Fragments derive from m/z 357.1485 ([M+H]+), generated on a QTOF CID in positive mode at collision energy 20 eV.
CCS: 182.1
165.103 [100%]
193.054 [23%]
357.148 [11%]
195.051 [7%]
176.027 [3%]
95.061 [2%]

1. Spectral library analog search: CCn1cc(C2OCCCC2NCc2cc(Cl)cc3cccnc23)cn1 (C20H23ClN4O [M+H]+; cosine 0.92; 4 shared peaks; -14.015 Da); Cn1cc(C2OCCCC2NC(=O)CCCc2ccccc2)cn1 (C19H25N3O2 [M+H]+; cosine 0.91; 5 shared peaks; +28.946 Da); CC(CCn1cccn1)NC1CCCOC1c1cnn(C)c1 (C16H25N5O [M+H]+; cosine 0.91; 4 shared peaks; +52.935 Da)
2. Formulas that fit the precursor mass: C16H22ClFN4O2 (-0.9 ppm), C16H24N2O5S (+1.8 ppm), C19H21ClN4O (+2.3 ppm), C14H23F3N2O3S (+8.6 ppm); 79 CHNOPSFCl formulas within 10 ppm
3. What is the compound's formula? C19H21ClN4O
4. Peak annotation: 193.054 C10H10ClN2+; 176.027 C10H7ClN+
5. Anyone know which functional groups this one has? secondary amine; benzene ring; pyridine; pyrazole; aryl chloride
6. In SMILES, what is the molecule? Cn1cc(C2OCCCC2NCc2cc(Cl)cc3cccnc23)cn1
